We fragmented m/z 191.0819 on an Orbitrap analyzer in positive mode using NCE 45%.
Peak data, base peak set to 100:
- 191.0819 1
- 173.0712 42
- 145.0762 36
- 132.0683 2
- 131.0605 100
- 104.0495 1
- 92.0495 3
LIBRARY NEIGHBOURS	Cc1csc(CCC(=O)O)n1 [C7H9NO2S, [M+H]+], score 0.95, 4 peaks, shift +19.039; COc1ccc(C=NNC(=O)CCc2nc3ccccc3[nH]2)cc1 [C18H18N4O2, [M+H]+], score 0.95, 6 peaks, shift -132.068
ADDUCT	[M+H]+
CANDIDATE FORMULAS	C10H10N2O2 (+2.1 ppm), C7H11FN2O3 (-3.9 ppm)
FORMULA	C10H10N2O2
FRAGMENTS	173.0712 C10H9N2O+, 145.0762 C9H9N2+, 131.0605 C8H7N2+
CLASS	Organoheterocyclic compounds > Benzimidazoles
SMILES	c1(CCC(=O)O)nc2ccccc2[nH]1
NAME	Procodazole
